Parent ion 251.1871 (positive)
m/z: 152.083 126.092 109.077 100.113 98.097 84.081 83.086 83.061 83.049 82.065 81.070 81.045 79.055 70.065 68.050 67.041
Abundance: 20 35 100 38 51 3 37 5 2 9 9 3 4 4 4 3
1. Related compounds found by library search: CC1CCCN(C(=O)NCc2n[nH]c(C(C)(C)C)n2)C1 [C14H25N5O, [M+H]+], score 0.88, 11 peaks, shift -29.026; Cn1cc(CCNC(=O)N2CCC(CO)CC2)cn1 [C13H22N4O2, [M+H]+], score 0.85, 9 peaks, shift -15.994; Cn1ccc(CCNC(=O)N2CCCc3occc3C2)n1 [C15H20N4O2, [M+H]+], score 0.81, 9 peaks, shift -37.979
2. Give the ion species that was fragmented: [M+H]+
3. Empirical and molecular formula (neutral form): C13H22N4O
4. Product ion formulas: 109.077 C6H9N2+, 100.113 C6H14N+, 98.097 C6H12N+
5. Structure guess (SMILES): N(CCc1cnn(C)c1)C(=O)N1CCCCCC1
6. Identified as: N-[2-(1-methyl-1H-pyrazol-4-yl)ethyl]azepane-1-carboxamide
7. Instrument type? Bruker timsTOF Pro 2
8. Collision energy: 40 eV
9. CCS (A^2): 158.4
